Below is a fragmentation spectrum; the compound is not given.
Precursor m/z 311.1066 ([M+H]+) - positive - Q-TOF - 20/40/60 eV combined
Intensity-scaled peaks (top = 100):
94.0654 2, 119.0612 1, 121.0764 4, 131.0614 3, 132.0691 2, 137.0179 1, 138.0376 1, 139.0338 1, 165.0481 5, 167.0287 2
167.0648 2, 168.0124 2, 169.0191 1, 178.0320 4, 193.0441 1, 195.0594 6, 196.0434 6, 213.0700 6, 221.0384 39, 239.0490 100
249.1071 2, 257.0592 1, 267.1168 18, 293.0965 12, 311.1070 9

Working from [M+H]+: M = 311.1066 - 1.0073 = 310.0993 Da.
Got 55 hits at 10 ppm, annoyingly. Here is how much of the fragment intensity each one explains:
C14H18N2O4S +1.9 ppm, 88%
C13H20ClFO5 +3.2 ppm, 84%
C12H20FO6P +3.8 ppm, 78%
C13H20ClFO5 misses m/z 94.0654; C14H18N2O4S gets it as C6H8N+.
C14H18N2O4S was retained as the molecular formula: +1.9 ppm, RDBE 7, best fragment agreement.
Interpretation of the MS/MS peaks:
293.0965 C14H17N2O3S+, loss of water (H2O)
267.1168 C13H19N2O2S+, loss of carbon dioxide (CO2)
239.0490 C10H11N2O3S+, loss of C4H8O
221.0384 C10H9N2O2S+, loss of C4H10O2
195.0594 C9H11N2OS+, loss of C5H8O3
Rough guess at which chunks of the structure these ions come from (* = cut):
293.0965 *C(=O)c1csc(C2CCN(C(=O)OCC3CC3)CC2)n1
267.1168 *c1csc(C2CCN(C(=O)OCC3CC3)CC2)n1
239.0490 *C(=O)N1CCC(c2nc(C(=O)O)cs2)CC1
221.0384 *C(=O)c1csc(C2CCN(C(*)=O)CC2)n1
Conclusion: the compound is O=C(O)c1csc(C2CCN(C(=O)OCC3CC3)CC2)n1, formula C14H18N2O4S.
Heads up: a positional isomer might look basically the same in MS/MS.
